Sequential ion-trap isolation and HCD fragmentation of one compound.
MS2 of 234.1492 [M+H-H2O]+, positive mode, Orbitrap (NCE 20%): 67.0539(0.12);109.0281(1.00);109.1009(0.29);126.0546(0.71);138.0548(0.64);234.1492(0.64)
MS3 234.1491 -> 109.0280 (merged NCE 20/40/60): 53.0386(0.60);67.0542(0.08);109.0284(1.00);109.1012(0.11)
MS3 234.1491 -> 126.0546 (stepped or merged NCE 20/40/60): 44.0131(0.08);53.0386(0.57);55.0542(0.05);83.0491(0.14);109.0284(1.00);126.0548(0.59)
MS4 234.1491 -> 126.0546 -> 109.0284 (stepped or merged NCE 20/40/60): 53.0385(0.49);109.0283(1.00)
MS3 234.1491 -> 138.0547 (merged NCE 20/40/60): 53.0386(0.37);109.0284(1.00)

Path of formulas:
C14H20NO2+ -(C8H15N)-> C6H5O2+
C14H20NO2+ -(C8H12)-> C6H8NO2+ -(H3N)-> C6H5O2+
C14H20NO2+ -(C7H12)-> C7H8NO2+
What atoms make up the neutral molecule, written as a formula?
C14H21NO3
Connectivity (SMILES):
Cc1ccc(C(=O)NCC2(O)CCCCCC2)o1
